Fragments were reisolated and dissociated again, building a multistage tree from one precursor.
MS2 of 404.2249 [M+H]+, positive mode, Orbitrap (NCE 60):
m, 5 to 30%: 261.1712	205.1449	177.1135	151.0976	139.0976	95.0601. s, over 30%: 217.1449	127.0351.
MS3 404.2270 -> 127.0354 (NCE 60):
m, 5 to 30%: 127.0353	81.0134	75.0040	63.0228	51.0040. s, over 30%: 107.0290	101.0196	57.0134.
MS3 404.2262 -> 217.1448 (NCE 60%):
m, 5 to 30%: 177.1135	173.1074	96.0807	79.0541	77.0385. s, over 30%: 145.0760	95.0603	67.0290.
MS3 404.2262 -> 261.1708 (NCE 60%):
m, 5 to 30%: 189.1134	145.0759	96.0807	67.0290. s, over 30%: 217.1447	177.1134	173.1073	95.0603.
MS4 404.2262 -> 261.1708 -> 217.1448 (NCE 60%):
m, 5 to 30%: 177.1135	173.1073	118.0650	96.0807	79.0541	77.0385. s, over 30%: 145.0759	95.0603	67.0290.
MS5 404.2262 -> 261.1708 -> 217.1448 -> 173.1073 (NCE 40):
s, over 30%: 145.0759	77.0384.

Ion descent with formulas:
C21H28F2N5O+ -(C14H23N5O)-> C7H5F2+
C21H28F2N5O+ -(C9H11F2NO)-> C12H17N4+
C21H28F2N5O+ -(C7H7F2N)-> C14H21N4O+ -(C2H4O)-> C12H17N4+ -(CH4N2)-> C11H13N2+
1. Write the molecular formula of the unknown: C21H27F2N5O
2. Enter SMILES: CCNc1cc(N2CCCC(CCC(=O)NCc3cc(F)cc(F)c3)C2)ncn1
